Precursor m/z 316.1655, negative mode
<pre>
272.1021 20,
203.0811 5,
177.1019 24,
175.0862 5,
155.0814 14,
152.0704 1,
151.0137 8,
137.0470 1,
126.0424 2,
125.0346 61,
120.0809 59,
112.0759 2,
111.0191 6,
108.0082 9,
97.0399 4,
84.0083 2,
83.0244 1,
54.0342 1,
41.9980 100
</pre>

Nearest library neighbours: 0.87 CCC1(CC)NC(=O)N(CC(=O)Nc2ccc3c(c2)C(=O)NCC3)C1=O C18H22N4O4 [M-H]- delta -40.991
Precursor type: [M-H]-
Formula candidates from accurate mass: C11H24N7O2P (-0.4 ppm), C12H24ClN7O (-1.0 ppm), C13H27F3NO2P (-1.2 ppm), C15H25F2N3S (-3.0 ppm), C17H23N3O3 (-3.7 ppm); 13 CHNOPSFCl formulas within 5 ppm
Molecular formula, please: C17H23N3O3
Molecular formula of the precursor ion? C17H22N3O3-
Which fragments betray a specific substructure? 41.9980 = cyanate
Best-matching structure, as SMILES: c1(NC(=O)CN2C(=O)NC(CC)(CC)C2=O)cc(C)cc(C)c1
Compound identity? 2-(4,4-diethyl-2,5-dioxoimidazolidin-1-yl)-N-(3,5-dimethylphenyl)acetamide
MS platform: Orbitrap ID-X
Energy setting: NCE 60
